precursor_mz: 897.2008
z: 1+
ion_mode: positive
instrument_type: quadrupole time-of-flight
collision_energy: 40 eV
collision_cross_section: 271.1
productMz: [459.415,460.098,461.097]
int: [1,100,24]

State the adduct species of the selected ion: [2M+Na]+
Proposed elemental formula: C19H23N3O5S2
